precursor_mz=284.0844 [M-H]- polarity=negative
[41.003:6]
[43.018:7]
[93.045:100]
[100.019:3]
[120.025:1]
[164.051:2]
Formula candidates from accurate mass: C15H12FN3O2 (+1.1 ppm), C10H15F4N3S (-2.1 ppm), C12H13F2N3O3 (-2.9 ppm), C12H16ClF4N (+3.3 ppm); 15 CHNOPSFCl formulas within 5 ppm. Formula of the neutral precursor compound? C15H12FN3O2. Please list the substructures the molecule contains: amide; benzene ring; pyridine; aryl fluoride. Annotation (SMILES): O=C(Nc1cccnc1)C1CC(c2ccc(F)cc2)=NO1. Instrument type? Orbitrap ID-X. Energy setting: NCE 60%.
